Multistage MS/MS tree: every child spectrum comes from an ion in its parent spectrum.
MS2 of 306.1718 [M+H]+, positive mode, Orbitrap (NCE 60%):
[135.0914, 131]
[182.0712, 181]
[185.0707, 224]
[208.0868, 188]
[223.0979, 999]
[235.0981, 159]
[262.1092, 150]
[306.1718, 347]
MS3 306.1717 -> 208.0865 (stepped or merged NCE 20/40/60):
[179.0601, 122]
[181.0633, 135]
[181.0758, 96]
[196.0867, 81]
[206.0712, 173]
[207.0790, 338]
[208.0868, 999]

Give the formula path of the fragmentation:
C18H20N5+ -(C5H10N2)-> C13H10N3+
1. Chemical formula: C18H19N5
2. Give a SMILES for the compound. CCN(C=Nc1cc(C)c(C#N)c2nc3ccccc3n12)CC
